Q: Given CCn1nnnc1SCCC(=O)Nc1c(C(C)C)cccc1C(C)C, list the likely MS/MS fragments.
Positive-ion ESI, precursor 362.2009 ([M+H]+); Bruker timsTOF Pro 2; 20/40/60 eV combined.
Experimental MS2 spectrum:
mz|Relative %|annotation
362.2019|3|C18H28N5OS+
264.1424|2|C15H22NOS+
232.1709|100|C15H22NO+
214.1596|3|C15H20N+
190.1236|59|C12H16NO+
186.1281|2|C13H16N+
185.0499|7|C6H9N4OS+
148.0766|94|
144.0814|3|C10H10N+
134.0970|2|C9H12N+
130.0656|5|C9H8N+
120.0813|2|
106.0657|11|
94.0658|19|
CCS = 189.7
